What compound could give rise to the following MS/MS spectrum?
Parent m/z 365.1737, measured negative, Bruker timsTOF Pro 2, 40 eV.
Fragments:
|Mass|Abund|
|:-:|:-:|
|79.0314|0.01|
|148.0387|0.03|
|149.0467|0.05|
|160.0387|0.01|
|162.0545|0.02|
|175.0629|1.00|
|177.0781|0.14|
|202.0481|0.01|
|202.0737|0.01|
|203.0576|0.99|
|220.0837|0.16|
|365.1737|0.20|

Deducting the [M-H]- adduct from the precursor gives 365.1737 + 1.0073 = 366.1810 Da.
Mass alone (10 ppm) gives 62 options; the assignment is C19H22N6O2, error +1.5 ppm, RDBE 12.
MS2 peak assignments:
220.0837 C9H10N5O2-, loss of C10H11N
203.0576 C9H7N4O2-, loss of C10H14N2
177.0781 C8H9N4O-, loss of C11H12N2O
175.0629 C8H7N4O-, loss of C11H14N2O
149.0467 C6H5N4O-, loss of C13H16N2O
Confirmed: Cn1ncc2c(=O)[nH]c(CCC(=O)NC3CN(C)Cc4ccccc43)nc21 (C19H22N6O2).
